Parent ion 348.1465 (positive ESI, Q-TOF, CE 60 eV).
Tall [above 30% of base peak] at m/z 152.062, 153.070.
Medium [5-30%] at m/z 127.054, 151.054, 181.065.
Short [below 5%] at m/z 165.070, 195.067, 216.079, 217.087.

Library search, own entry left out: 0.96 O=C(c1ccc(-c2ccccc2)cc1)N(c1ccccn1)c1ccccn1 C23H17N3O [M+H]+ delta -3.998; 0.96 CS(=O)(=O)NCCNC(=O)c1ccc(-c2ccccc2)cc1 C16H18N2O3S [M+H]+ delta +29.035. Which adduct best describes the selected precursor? [M+H]+. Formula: C19H17N5O2. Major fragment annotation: 181.065 C13H9O+; 153.070 C12H9+; 152.062 C12H8+; 151.054 C12H7+. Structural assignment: c1ccccc1-c1ccccc1C(=O)N1CC(n2cc(C(N)=O)nn2)C1.
